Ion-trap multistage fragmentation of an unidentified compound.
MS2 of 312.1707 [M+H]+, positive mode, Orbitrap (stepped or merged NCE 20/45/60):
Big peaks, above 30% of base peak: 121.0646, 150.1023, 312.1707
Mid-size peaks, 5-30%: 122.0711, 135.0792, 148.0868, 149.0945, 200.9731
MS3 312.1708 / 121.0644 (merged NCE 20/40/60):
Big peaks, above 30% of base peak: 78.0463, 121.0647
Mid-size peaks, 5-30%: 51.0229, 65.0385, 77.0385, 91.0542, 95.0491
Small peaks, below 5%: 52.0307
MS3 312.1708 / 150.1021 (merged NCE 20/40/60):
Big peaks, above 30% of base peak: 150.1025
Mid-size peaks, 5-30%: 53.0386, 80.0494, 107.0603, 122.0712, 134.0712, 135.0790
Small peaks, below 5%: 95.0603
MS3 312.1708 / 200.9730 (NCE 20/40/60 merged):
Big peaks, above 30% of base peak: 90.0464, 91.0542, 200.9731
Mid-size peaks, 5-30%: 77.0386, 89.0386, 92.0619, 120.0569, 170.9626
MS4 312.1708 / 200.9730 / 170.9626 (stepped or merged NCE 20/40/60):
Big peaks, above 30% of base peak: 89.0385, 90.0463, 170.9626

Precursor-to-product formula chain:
C18H22N3O2+, minus C10H13N3O gives C8H9O+
C18H22N3O2+, minus C10H10O2 gives C8H12N3+
- So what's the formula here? C18H21N3O2
- Which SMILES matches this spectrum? COc1ccc(CCC(=O)N2CCNc3ncc(C)cc32)cc1
